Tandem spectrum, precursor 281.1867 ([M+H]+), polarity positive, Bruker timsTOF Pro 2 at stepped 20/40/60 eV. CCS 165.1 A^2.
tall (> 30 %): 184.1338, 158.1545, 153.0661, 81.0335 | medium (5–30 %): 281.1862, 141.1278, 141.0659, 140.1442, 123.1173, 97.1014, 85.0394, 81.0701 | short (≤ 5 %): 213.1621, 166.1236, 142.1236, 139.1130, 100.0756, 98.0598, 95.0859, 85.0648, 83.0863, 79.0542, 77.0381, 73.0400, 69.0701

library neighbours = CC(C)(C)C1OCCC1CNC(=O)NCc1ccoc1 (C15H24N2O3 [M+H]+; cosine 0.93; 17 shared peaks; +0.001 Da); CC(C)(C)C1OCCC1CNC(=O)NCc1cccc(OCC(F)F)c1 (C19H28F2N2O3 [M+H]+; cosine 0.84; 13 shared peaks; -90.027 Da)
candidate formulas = C15H24N2O3 (+2.6 ppm), C10H25ClN6O (+5.7 ppm), C15H24F4 (-7.1 ppm), C15H27ClF2 (+8.9 ppm); 13 CHNOPSFCl formulas within 10 ppm
formula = C15H24N2O3
fragments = 158.1545 C9H20NO+, 153.0661 C7H9N2O2+, 81.0335 C5H5O+
smiles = CC(C)(C)C1OCCC1CNC(=O)NCc1ccco1
